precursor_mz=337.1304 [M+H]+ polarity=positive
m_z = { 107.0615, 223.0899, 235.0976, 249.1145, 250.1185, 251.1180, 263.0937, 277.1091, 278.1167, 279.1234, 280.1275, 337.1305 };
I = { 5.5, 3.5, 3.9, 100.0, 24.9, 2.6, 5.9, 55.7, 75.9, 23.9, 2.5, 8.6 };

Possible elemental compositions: C15H17FN4O4 (-0.8 ppm), C10H18ClFN8O2 (+1.8 ppm), C18H16N4O3 (+2.6 ppm); 66 CHNOPSFCl formulas within 10 ppm. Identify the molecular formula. C18H16N4O3. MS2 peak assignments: 277.1091 C16H13N4O+, 263.0937 C15H11N4O+, 249.1145 C15H13N4+, 223.0899 C14H11N2O+, 107.0615 C6H7N2+. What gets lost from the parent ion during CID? C2H4O2 (acetic acid) to 277.1091. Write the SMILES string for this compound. Cn1cc(-c2ccnc(C=Cc3ccc(OCC(=O)O)cc3)n2)cn1. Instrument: Bruker timsTOF Pro 2. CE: 40 eV. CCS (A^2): 189.9.
